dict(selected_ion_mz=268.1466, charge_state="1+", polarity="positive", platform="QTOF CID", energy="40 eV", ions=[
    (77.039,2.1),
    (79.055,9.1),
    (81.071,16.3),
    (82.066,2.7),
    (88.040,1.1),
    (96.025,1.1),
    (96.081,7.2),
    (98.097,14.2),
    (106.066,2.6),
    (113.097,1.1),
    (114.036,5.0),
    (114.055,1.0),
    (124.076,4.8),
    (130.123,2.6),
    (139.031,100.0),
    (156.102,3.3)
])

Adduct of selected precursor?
[M+H]+
MolecularFormula:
C13H18FN3O2
Precursor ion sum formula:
C13H19FN3O2+
What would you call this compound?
N-(3-fluoropyridin-4-yl)-4-(methoxymethyl)piperidine-1-carboxamide
Please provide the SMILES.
COCC1CCN(C(=O)Nc2ccncc2F)CC1
